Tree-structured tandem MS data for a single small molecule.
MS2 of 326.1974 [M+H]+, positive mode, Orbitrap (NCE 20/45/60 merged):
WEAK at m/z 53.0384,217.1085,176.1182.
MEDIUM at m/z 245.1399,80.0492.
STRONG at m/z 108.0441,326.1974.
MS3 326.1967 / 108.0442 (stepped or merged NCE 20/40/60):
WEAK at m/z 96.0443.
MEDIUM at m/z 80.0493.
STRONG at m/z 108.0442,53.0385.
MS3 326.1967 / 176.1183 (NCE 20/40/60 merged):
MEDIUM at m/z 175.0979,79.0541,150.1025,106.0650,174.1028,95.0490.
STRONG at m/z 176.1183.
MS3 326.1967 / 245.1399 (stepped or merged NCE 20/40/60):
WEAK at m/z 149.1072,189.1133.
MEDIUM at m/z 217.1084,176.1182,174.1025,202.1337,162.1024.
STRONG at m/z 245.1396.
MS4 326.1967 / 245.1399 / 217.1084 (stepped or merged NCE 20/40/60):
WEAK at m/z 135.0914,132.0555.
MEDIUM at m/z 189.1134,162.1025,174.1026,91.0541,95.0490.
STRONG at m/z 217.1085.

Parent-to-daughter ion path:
C18H24N5O+, minus C12H18N4 gives C6H6NO+
C18H24N5O+, minus C8H10N2O gives C10H14N3+
C18H24N5O+, minus C5H7N gives C13H17N4O+, minus C2H4 gives C11H13N4O+
formula	C18H23N5O
smiles	c12nnc(N3CCN(C(=O)c4cccn4C)CC3)cc1CCCC2
